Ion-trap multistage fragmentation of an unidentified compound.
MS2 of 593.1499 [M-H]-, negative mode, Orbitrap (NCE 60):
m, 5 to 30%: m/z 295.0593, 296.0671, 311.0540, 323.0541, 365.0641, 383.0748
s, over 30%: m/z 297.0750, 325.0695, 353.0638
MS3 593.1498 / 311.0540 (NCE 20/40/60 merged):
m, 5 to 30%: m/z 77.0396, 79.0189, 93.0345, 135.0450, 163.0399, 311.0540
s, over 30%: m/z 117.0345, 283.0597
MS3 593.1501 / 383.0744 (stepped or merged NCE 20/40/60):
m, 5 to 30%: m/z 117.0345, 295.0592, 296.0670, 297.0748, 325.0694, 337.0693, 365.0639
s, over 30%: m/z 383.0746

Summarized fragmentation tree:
C27H29O15-, minus C10H18O9 gives C17H11O6-
C27H29O15-, minus C7H14O7 gives C20H15O8-
Formula	C27H30O15
Class	Flavonoid glycosides
Np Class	Shikimates and Phenylpropanoids > Flavonoids
Name	Vicenin 2
Smiles	O=c1cc(-c2ccc(O)cc2)oc2c(C3OC(CO)C(O)C(O)C3O)c(O)c(C3OC(CO)C(O)C(O)C3O)c(O)c12
